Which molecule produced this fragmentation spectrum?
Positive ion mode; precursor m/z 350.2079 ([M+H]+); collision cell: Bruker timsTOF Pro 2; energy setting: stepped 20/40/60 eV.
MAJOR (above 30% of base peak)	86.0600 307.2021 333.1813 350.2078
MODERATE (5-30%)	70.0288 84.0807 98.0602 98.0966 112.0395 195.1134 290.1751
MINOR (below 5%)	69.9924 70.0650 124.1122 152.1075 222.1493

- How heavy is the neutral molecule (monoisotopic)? 349.2002
- What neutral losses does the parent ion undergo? H3N (ammonia) to 333.1813; CHNO (isocyanic acid) to 307.2021
- Assigned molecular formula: C18H27N3O4
- Ring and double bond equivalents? 7
- What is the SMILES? CCOc1ccccc1OC1CCN(CCCC(=O)NC(N)=O)CC1
